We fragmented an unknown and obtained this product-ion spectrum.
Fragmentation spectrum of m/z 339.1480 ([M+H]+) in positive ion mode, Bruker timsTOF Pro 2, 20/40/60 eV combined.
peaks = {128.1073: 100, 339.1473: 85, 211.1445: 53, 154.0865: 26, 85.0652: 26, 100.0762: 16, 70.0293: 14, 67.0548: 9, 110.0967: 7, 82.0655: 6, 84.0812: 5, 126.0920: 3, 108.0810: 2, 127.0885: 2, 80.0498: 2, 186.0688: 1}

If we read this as [M+H]+, the neutral should be 339.1480 - 1.0073 = 338.1407 Da.
Neutral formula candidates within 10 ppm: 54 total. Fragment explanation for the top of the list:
C15H22N4O3S -1.6 ppm, 99%
C12H20F2N4O5 +1.6 ppm, 99%
C17H23ClN2O3 +3.0 ppm, 99%
No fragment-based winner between C17H23ClN2O3 and C15H22N4O3S; C17H23ClN2O3 is assigned (+3.0 ppm, RDBE 7).
Sub-formulas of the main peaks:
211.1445 C11H19N2O2+, loss of C6H5ClO
154.0865 C8H12NO2+, loss of C9H12ClNO
128.1073 C7H14NO+, loss of C10H10ClNO2
100.0762 C5H10NO+, loss of C12H14ClNO2; methylene-morpholinium
85.0652 C5H9O+, loss of C12H15ClN2O2
Pieces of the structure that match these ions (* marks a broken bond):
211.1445 *C(C)CNC(=O)N1CCOC2(CCC2)C1
154.0865 *C(=O)N1CCOC2(CCC2)C1
128.1073 *N1CCOC2(CCC2)C1
Identity: N-[(2S)-2-(4-chlorophenoxy)propyl]-5-oxa-8-azaspiro[3.5]nonane-8-carboxamide, C17H23ClN2O3, structure CC(CNC(=O)N1CCOC2(CCC2)C1)Oc1ccc(Cl)cc1.
